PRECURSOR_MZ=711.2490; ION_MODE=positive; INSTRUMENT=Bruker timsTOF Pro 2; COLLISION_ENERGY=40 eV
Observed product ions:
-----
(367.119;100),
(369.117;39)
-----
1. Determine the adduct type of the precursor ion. [2M+Na]+
2. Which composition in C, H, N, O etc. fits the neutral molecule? C19H21ClN2O2
3. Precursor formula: C38H42Cl2N4NaO4+
